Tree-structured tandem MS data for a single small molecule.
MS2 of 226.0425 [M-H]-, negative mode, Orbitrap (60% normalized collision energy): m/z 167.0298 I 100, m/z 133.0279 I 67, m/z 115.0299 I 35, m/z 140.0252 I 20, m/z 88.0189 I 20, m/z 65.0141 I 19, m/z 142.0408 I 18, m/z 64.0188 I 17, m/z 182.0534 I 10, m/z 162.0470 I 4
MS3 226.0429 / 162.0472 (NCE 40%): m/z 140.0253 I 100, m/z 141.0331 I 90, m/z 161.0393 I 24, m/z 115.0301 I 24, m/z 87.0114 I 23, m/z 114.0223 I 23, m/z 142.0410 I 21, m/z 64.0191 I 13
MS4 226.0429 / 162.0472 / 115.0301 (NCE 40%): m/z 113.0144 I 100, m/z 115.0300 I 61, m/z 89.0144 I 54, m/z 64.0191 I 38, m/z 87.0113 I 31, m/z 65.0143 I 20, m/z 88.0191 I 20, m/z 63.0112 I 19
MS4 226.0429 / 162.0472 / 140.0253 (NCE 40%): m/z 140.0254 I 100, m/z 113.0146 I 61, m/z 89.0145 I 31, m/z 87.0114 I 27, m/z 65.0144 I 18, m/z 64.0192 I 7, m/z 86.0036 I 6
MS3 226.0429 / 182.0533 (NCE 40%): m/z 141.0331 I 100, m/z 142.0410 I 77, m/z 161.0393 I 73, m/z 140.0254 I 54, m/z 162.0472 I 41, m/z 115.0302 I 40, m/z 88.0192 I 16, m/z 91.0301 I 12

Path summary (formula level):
C9H6F2N3O2-, minus CHFO2 gives C8H5FN3-, minus CH2FN gives C7H3N2-
C9H6F2N3O2-, minus CHFO2 gives C8H5FN3-, minus FH3 gives C8H2N3-
C9H6F2N3O2-, minus CO2 gives C8H6F2N3-
What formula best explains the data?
C9H7F2N3O2
SMILES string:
Cn1ncc2nc(C(F)F)c(C(=O)O)cc21
